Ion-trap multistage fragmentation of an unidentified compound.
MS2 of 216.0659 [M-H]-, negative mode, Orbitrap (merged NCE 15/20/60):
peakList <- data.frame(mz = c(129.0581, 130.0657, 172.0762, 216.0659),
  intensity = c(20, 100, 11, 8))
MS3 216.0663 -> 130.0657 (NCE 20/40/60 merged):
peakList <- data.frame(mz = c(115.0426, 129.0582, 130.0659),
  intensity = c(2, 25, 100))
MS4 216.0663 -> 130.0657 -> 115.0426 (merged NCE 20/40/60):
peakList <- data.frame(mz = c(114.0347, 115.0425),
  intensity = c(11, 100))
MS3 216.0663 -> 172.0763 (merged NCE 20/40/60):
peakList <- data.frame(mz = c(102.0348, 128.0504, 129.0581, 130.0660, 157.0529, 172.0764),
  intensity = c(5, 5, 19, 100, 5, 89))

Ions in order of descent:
C12H10NO3- -(C3H2O3)-> C9H8N- -(CH3)-> C8H5N-
C12H10NO3- -(CO2)-> C11H10NO-
{"formula": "C12H11NO3", "smiles": "Cc1ccccc1-c1noc(C)c1C(=O)O"}
